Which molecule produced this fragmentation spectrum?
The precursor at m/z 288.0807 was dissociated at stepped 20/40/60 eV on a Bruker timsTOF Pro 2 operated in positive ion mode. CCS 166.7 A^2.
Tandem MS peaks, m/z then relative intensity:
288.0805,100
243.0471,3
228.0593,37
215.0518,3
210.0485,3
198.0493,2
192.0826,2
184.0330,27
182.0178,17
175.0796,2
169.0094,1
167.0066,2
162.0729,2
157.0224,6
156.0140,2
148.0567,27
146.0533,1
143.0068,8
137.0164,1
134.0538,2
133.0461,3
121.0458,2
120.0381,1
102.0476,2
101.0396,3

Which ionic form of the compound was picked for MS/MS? [M+H]+. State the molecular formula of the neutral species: C13H15ClFNO3. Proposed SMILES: O=C(O)CCN1CCOC(c2ccc(F)c(Cl)c2)C1. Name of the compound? 3-[2-(3-chloro-4-fluorophenyl)morpholin-4-yl]propanoic acid.
